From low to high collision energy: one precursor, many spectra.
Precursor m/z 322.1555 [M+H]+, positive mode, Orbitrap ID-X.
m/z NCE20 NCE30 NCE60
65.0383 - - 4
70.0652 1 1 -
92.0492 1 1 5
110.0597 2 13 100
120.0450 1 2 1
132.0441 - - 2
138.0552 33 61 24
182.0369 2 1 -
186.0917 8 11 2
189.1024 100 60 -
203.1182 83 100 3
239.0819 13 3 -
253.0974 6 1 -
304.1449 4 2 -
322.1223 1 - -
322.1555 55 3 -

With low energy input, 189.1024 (C11H13N2O+) is the prominent product ion; with high energy input, 110.0597 (C6H8NO+) is.
FRAGMENTS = 203.1182 C12H15N2O+, 189.1024 C11H13N2O+, 186.0917 C12H12NO+, 110.0597 C6H8NO+
FORMULA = C19H19N3O2
SMILES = Cc1ccc(C(=O)N2CCCCC2c2nc3ccccc3o2)nc1
NAME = 2-[1-(5-methylpyridine-2-carbonyl)piperidin-2-yl]-1,3-benzoxazole
